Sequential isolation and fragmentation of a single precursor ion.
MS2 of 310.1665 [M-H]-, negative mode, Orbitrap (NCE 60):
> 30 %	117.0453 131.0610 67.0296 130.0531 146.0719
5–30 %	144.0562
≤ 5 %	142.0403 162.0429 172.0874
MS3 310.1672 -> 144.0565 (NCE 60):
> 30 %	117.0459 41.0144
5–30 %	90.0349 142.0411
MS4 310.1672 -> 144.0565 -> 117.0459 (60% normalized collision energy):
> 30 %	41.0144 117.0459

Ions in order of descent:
C17H20N5O- -(C9H14N2O)-> C8H6N3- -(CHN)-> C7H5N2-
1. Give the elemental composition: C17H21N5O
2. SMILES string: OC1CC(Cn2cccn2)CC1NCc1cccc2cn[nH]c12
